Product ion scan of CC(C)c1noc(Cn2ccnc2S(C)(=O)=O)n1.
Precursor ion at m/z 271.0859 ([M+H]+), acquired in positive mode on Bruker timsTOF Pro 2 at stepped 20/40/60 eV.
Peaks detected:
    159.023 / 999
    81.045 / 262
    147.023 / 170
    271.086 / 160
    229.039 / 132
    97.040 / 129
    187.018 / 100
    151.062 / 73
    79.030 / 64
    78.985 / 22
    69.045 / 21
Ion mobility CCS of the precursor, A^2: 160.4
